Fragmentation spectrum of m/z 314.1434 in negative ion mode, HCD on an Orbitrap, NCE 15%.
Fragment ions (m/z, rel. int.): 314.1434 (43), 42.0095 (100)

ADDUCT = [M-H]-
FORMULA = C16H18FN5O
SMILES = CCCCn1nnnc1NCc1ccc(-c2ccc(F)cc2)o1
